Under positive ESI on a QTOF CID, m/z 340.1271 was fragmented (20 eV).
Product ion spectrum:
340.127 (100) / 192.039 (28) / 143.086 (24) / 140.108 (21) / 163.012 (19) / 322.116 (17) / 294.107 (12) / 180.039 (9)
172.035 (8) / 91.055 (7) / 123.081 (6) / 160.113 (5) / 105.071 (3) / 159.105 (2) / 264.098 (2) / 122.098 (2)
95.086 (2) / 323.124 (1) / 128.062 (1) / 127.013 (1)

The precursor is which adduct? [M+H]+. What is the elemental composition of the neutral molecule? C16H16F3N3O2. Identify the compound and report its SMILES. O=C(c1cc(C(F)(F)F)n[nH]1)N1CCC(CO)(c2ccccc2)C1.
